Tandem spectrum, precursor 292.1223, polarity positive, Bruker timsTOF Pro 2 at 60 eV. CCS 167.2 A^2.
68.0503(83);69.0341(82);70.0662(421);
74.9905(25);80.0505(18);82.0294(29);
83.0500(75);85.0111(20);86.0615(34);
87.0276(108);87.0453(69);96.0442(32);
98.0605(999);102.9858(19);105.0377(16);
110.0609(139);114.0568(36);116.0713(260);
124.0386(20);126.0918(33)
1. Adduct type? [M+H]+
2. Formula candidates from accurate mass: C11H19FN3O3P (+0.7 ppm), C12H21NO5S (+3.4 ppm), C10H18FN5O2S (-5.2 ppm), C11H22N3O2PS (-6.9 ppm), C9H19F2NO7 (+7.1 ppm); 27 CHNOPSFCl formulas within 10 ppm
3. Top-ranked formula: C12H21NO5S
4. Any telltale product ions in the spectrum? 70.0662 = pyrrolinium (proline/pyrrolidine immonium)
5. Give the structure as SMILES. C(C)(C)CS(=O)(=O)CCC(=O)N1CCC(C(=O)O)C1
